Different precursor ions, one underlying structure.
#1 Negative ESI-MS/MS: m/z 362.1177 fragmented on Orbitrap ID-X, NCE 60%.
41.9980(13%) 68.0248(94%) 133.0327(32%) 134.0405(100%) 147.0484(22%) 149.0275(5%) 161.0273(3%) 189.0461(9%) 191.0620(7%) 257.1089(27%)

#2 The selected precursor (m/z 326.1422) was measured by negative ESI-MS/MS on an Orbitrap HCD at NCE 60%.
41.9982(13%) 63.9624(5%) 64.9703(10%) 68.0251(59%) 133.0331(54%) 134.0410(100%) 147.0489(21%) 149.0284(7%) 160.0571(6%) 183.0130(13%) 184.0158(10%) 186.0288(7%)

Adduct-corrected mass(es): 327.1483 from 362.1177 as [M+Cl]-, 327.1495 from 326.1422 as [M-H]-.
{"formula": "C17H18FN5O", "fragments": "from the [M+Cl]- precursor, 257.1089 C15H14FN2O-, 134.0405 C8H5FN-, 133.0327 C8H4FN-, 68.0248 C2H2N3-, 41.9980 CNO-", "smiles": "O=C(c1cc2cc(F)ccc2[nH]1)N1CCCC(Cn2ccnn2)C1"}
